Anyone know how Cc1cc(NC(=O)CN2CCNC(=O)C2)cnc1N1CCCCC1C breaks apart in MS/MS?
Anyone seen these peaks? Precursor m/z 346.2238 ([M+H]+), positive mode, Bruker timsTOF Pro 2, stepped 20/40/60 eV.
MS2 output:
346.225 ... 1.000
85.076 ... 0.305
113.071 ... 0.176
206.166 ... 0.130
218.166 ... 0.118
318.229 ... 0.097
136.087 ... 0.075
232.145 ... 0.058
123.079 ... 0.054
124.087 ... 0.046
148.088 ... 0.040
204.150 ... 0.026
162.067 ... 0.025
